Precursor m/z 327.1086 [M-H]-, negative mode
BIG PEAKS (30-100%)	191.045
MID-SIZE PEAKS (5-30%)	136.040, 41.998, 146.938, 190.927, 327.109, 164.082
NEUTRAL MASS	328.1172
CANDIDATE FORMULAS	C10H25N4O2PS2 (+0.7 ppm), C13H20ClF3N2O2 (-2.0 ppm), C16H16N4O4 (-3.9 ppm); 31 CHNOPSFCl formulas within 5 ppm
FORMULA	C16H16N4O4
FRAGMENTS	191.045 C9H7N2O3-; 164.082 C8H10N3O-; 136.040 C7H6NO2-; 41.998 CNO-
SMILES	O=C(Nc1ccc2c(c1)OCO2)N1CC(c2nc(C3CC3)no2)C1
INSTRUMENT	Orbitrap ID-X
COLLISION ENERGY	NCE 20
